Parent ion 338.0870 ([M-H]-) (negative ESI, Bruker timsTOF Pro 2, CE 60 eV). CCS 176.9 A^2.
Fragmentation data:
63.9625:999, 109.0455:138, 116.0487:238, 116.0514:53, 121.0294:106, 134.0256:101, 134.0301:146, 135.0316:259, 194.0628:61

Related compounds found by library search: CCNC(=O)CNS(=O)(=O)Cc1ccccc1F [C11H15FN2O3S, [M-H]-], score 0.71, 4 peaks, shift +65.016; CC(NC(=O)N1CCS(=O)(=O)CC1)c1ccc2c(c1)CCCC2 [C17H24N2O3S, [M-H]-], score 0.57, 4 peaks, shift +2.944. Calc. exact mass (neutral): 339.0941. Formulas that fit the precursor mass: C16H18FNO4S (+0.6 ppm), C12H23ClN3O2PS (+1.7 ppm), C17H14FN5S (-3.3 ppm), C14H15F2N5OS (-6.7 ppm); 69 CHNOPSFCl formulas within 10 ppm. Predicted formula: C16H18FNO4S. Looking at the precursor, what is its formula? C16H17FNO4S-. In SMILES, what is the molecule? O=S(=O)(Cc1ccccc1F)NCc1cc(OC)ccc1OC.
